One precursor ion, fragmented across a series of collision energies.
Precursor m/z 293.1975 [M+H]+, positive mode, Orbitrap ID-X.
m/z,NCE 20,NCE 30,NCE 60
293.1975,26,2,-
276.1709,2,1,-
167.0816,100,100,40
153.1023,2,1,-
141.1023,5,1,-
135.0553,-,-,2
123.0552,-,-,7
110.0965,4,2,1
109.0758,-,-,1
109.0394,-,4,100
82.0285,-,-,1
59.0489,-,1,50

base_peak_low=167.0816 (C8H11N2O2+); base_peak_high=109.0394 (C5H5N2O+)
Dominant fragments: 167.0816 C8H11N2O2+, 109.0394 C5H5N2O+, 59.0489 C3H7O+. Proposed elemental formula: C15H24N4O2. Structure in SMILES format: COCCn1ncc(C(=O)N2CC3CCCC3(N)C2)c1C.
